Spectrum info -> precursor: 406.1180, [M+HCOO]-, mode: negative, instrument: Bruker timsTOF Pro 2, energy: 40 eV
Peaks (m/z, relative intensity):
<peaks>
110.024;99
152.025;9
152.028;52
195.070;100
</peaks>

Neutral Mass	361.1193
Formula	C18H20ClN3O3
Groups	amide; aniline nitrogen; benzene ring; piperazine; furan; aryl chloride
Smiles	O=C(NCCC(=O)N1CCN(c2ccc(Cl)cc2)CC1)c1ccoc1
